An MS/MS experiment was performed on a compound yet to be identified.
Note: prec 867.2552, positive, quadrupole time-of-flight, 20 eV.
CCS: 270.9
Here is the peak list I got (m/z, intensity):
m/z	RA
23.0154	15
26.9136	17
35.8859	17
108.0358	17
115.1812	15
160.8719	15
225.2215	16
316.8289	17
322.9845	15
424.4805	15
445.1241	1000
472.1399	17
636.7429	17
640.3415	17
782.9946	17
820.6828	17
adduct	[2M+Na]+
neutral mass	422.1334
precursor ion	C40H52N4NaO8S4+
formula	C20H26N2O4S2
rdbe	9
groups	ester; methoxy; sulfonamide; thioether; benzene ring; pyridine
smiles	COC(=O)c1ccc(CSc2ccc(S(=O)(=O)N(C(C)C)C(C)C)cn2)cc1
